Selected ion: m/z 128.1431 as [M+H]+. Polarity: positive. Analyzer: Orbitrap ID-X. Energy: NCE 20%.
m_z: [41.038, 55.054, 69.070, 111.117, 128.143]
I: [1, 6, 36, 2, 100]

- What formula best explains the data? C8H17N
- What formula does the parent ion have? C8H18N+
- Annotate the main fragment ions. 69.070 C5H9+, 55.054 C4H7+
- Compound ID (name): (S)-2-Propylpiperidine
- Which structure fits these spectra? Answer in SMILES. CCCC1CCCCN1
- Taxa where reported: Conium maculatum, Aloe viguieri, Conium chaerophylloides, Aloe ortholopha and 3 more
